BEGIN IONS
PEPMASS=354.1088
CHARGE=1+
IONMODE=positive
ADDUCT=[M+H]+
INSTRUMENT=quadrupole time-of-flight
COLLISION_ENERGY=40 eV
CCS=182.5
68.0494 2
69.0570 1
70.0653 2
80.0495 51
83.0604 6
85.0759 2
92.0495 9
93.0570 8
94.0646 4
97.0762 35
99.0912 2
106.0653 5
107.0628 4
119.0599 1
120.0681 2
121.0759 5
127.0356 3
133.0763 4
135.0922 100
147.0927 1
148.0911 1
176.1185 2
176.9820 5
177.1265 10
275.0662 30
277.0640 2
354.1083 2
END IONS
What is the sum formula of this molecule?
C16H17F2N3O2S
Putative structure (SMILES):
O=S(=O)(c1ccc(F)cc1F)N1CCN(Cc2ccncc2)CC1
